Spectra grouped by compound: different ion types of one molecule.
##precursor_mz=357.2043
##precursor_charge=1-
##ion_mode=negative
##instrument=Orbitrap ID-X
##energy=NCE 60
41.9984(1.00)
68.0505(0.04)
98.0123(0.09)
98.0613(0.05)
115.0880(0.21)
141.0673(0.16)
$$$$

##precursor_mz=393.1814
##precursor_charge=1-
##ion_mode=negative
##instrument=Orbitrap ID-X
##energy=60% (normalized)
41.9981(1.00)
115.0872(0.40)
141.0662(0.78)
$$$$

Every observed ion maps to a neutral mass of 358.2116 from 357.2043 as [M-H]-, 358.2120 from 393.1814 as [M+Cl]-.
1. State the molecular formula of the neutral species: C18H26N6O2
2. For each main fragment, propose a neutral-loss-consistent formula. from the [M-H]- precursor, 141.0673 C6H9N2O2-; 115.0880 C5H11N2O-; 98.0613 C5H8NO-; 98.0123 C3H2N2O2-; 41.9984 CNO-
3. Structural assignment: CCCc1c(NC(=O)NC(CCC)C(N)=O)cnn1-c1cc(C)ccn1
